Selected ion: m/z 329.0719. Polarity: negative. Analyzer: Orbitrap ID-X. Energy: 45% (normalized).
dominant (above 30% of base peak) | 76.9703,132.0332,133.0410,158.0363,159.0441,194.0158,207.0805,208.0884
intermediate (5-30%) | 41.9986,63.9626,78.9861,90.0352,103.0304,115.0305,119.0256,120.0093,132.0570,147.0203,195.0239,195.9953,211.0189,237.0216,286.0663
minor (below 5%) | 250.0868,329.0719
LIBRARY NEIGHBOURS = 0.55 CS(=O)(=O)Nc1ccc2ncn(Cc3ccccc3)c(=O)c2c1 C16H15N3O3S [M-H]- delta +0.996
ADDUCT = [M-H]-
NEUTRAL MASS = 330.0787
FORMULA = C15H14N4O3S
GROUPS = aniline nitrogen; sulfonamide; benzene ring; pyridine
SMILES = CS(=O)(=O)Nc1ccc(-c2nc(Cc3cccnc3)no2)cc1
